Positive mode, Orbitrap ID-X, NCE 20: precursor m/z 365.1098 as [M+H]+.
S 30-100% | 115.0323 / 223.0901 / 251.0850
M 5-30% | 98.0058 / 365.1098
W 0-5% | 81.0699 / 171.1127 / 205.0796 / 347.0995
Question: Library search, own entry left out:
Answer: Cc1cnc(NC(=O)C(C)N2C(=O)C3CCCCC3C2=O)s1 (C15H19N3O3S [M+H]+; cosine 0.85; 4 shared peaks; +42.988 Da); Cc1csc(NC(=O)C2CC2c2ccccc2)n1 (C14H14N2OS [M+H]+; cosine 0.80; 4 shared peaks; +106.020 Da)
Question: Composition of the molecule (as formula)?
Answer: C16H20N4O2S2
Question: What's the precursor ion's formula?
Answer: C16H21N4O2S2+
Question: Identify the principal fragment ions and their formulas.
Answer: 251.0850 C12H15N2O2S+, 223.0901 C11H15N2OS+, 115.0323 C4H7N2S+
Question: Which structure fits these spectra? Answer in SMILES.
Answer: O=C(NCc1nccs1)C1CCC(C(=O)NCc2nccs2)CC1
